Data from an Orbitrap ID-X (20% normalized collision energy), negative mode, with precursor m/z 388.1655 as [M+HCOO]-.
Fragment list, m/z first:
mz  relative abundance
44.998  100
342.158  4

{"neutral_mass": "343.1678", "formula": "C14H25N5O3S", "smiles": "Cc1c(C(C)NC(=O)NC2CCN(S(C)(=O)=O)CC2)cnn1C"}
